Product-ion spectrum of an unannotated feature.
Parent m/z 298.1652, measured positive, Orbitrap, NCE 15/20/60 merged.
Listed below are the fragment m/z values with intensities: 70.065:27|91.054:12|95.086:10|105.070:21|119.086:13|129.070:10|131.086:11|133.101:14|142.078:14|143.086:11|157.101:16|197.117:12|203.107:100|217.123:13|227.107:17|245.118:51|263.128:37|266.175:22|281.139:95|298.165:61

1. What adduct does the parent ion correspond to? [M+NH4]+
2. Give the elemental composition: C15H20O5
3. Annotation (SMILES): O=C1CCC2(O1)C(C)CCC1C(=C)C(=O)OC1C2(C)O
4. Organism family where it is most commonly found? Asteraceae
